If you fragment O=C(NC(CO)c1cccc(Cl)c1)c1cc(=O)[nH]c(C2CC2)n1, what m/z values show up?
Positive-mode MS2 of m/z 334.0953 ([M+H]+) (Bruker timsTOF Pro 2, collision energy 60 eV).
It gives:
65.039(4)
68.013(7) (C3H2NO+)
68.049(42)
72.044(4) (C3H6NO+)
75.023(18) (C6H3+)
77.039(18) (C6H5+)
91.054(68) (C7H7+)
101.039(90) (C8H5+)
102.046(100) (C8H6+)
113.016(4) (C6H6Cl+)
118.065(9) (C8H8N+)
119.074(5) (C8H9N+)
120.057(8)
125.015(5) (C7H6Cl+)
127.055(11)
129.045(5)
135.056(29) (C7H7N2O+)
137.016(56) (C8H6Cl+)
154.066(11)
Ion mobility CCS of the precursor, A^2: 186.0
